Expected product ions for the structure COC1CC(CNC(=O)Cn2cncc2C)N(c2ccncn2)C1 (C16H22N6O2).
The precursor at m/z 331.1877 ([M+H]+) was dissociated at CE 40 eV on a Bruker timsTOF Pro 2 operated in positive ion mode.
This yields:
192.1136 (100), 123.0561 (97), 209.1406 (50), 160.0879 (25), 95.0612 (23), 120.0563 (10), 140.0825 (8), 177.1145 (7), 152.0820 (6), 164.0813 (6), 83.0611 (5), 82.0647 (5)
Ion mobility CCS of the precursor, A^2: 178.1
